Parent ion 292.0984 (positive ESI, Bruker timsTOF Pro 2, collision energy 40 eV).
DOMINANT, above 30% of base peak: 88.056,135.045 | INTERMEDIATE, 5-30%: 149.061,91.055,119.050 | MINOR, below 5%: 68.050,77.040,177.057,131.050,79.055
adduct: [M+H-NH3]+
formula: C15H17FN2O4
smiles: NC(=O)C1CC(F)CN1C(=O)CCc1cccc2c1OCO2
